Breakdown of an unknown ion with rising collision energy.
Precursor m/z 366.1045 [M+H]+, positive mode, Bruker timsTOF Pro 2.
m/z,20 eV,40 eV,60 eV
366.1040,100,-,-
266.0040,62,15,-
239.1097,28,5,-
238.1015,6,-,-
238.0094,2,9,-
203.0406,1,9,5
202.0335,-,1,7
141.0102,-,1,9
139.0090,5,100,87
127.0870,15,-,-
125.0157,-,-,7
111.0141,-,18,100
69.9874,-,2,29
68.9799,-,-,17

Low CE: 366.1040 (C17H21ClN3O2S+) most intense. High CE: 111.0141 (C5H5NS+) most intense.
- What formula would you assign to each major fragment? 266.0040 C12H9ClNO2S+, 127.0870 C6H11N2O+, 111.0141 C5H5NS+
- Give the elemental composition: C17H20ClN3O2S
- Write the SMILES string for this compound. Cc1nc(COc2ccc(Cl)cc2)sc1C(=O)N1CCC(CN)C1
- What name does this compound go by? 1-(1-{2-[(4-chlorophenoxy)methyl]-4-methyl-1,3-thiazole-5-carbonyl}pyrrolidin-3-yl)methanamine
